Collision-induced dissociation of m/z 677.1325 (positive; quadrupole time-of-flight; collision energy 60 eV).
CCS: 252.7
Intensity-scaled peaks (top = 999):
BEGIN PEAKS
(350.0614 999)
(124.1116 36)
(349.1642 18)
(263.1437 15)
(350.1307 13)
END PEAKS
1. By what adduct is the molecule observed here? [2M+Na]+
2. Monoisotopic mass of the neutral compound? 327.0711
3. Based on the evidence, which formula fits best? C13H17N3O3S2
4. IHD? 7
5. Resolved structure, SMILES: CN(C)c1nc2sc(C(=O)NCC3COCCO3)cc2s1
